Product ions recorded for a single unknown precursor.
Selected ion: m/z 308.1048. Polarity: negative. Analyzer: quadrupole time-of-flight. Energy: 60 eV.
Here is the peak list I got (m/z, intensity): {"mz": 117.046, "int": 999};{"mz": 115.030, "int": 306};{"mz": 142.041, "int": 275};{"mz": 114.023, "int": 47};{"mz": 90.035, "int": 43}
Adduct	[M-H]-
Neutral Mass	309.1113
Formula	C17H15N3O3
Smiles	O=C(O)c1cccc(CCNC(=O)c2cccc3cn[nH]c23)c1
Name	3-{2-[(1H-indazol-7-yl)formamido]ethyl}benzoic acid
